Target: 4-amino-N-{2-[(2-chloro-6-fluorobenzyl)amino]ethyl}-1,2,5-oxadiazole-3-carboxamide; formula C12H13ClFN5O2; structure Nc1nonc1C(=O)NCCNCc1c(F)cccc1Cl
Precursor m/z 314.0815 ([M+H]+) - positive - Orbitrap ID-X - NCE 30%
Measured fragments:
strong (>30%): 143.0058 155.0562
medium (5-30%): 125.0582 160.0323 314.0815
weak (<5%): 297.0551 113.0345
